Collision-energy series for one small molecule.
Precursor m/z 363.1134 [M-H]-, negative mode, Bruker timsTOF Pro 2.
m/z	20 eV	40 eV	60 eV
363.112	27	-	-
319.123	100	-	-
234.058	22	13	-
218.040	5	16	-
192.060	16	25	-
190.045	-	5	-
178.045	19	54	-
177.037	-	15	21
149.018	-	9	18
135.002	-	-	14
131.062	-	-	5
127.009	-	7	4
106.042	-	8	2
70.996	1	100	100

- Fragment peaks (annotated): 319.123 C15H19N4O2S-, 218.040 C10H8N3OS-, 178.045 C8H8N3S-, 149.018 C7H5N2S-
- What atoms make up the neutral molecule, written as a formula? C16H20N4O4S
- Enter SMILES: Cc1nc(-c2cnn(C)c2)sc1C(=O)N(CC(=O)O)C1CCOCC1
